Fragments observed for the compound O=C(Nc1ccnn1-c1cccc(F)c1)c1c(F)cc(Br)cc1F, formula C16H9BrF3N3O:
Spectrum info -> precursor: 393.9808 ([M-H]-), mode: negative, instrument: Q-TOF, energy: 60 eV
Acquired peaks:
picco 78.9190: 50
picco 170.9249: 100
picco 190.9313: 53
Collision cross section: 175.9
